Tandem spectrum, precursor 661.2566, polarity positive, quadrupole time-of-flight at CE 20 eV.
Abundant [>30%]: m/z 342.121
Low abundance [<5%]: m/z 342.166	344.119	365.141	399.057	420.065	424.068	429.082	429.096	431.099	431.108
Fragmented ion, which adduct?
[2M+Na]+
Elemental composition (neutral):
C16H18FN3O3
